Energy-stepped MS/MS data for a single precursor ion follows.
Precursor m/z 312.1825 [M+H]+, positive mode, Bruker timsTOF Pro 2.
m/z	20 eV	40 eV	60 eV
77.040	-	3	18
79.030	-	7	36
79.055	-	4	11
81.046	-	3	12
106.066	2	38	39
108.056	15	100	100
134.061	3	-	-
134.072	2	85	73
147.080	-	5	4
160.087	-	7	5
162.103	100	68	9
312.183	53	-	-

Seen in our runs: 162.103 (C9H12N3+) tops the low-energy scan, 108.056 (C5H6N3+) tops the high-energy scan.
Fragments	162.103 C9H12N3+, 134.072 C7H8N3+, 108.056 C5H6N3+, 106.066 C7H8N+, 81.046 C4H5N2+, 79.030 C4H3N2+, 77.040 C6H5+
Formula	C17H21N5O
Smiles	Cc1cnc(C(=O)NC2CCN(c3ncccn3)CC2)c(C)c1
